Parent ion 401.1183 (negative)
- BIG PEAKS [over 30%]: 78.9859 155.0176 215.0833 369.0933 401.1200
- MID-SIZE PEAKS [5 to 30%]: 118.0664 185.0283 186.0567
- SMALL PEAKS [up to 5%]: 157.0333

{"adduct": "[M-H]-", "candidate_formulas": "C12H24ClFN6O4S (+0.9 ppm), C20H22N2O5S (+1.6 ppm), C16H21F2N4O4P (-3.2 ppm), C13H16F6N6O2 (+4.2 ppm), C13H25ClF2N6S2 (+4.2 ppm); 85 CHNOPSFCl formulas within 5 ppm", "formula": "C20H22N2O5S", "neutral_losses": "CH4O (methanol) to 369.0933", "rdbe": "11", "groups": "amide, lactam, sulfone, methoxy, benzene ring", "smiles": "COc1ccc(S(C)(=O)=O)cc1C(=O)NC1CCN(Cc2ccccc2)C1=O", "instrument": "Orbitrap ID-X", "collision_energy": "20% (normalized)"}
